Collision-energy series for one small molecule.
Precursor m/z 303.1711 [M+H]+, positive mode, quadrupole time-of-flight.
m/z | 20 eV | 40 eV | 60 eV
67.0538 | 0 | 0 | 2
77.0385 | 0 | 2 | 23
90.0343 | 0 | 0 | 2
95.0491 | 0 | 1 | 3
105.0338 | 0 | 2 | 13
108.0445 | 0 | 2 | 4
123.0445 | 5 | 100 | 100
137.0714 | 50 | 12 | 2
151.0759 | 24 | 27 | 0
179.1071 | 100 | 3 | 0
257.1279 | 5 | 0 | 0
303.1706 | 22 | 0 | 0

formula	C17H22N2O3
smiles	CCOc1ccc(CNc2cc(CO)ccn2)cc1OCC
